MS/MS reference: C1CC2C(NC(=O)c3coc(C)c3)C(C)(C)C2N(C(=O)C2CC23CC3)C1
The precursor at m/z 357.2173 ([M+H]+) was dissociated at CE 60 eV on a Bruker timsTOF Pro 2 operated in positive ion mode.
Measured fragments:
major [over 30%]: m/z 109.029 138.129
moderate [5 to 30%]: m/z 123.105 82.066 93.071 81.035 108.081 122.097 95.050 94.066 120.082 83.073
CCS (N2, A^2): 193.8
